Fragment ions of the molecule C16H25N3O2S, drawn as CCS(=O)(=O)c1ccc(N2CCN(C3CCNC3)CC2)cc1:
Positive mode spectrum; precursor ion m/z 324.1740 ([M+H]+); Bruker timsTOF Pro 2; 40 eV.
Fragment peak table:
strong (>30%): 251.085 [C12H15N2O2S+] 252.092 [C12H16N2O2S+] 279.117 [C14H19N2O2S+]
medium (5-30%): 70.065 [C4H8N+] 120.082 [C8H10N+] 158.083 [C10H10N2+] 158.087 212.074 [C10H14NO2S+] 224.075 [C11H14NO2S+] 236.073 [C12H14NO2S+] 253.105 255.117 [C12H19N2O2S+] 295.146 [C15H23N2O2S+] 296.142 [C14H22N3O2S+]
weak (<5%): 119.072 [C8H9N+] 267.117 [C13H19N2O2S+]
